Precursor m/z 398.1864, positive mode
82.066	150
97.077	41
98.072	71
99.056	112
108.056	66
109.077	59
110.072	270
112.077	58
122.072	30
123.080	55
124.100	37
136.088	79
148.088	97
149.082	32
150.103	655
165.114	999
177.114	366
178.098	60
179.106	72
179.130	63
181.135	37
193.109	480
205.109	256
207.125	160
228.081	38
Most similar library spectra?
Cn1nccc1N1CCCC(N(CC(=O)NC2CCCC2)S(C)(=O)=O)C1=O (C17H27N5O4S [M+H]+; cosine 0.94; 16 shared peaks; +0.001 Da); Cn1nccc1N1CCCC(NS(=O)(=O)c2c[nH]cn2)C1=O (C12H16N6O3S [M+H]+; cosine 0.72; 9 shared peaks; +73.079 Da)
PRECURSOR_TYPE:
[M+H]+
Neutral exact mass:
397.1784
Best-fit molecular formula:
C17H27N5O4S
Peak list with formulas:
193.109 C9H13N4O+; 165.114 C8H13N4+; 150.103 C8H12N3+
Substructures:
amide; lactam; sulfonamide; pyrazole
Structure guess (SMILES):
C(C(=O)NCC1CCC1)N(C1CCCN(c2ccnn2C)C1=O)S(C)(=O)=O
What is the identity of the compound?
N-(cyclobutylmethyl)-2-{N-[1-(1-methyl-1H-pyrazol-5-yl)-2-oxopiperidin-3-yl]methanesulfonamido}acetamide
Instrument:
Bruker timsTOF Pro 2
CE:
60 eV
Collision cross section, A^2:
195.6
